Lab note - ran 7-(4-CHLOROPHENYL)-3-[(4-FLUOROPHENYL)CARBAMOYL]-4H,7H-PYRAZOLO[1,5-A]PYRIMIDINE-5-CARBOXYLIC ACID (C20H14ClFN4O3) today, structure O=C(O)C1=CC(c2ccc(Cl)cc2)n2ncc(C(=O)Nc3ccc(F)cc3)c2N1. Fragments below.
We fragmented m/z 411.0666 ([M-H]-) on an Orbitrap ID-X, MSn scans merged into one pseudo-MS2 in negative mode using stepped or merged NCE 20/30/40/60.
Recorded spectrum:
# +++ [above 30% of base peak]
204.0572 110.0412 67.0299
# ++ [5-30%]
411.0657 367.0758 255.0686 218.0607 118.0408
# + [below 5%]
217.0528 144.0564 90.0350 44.9977
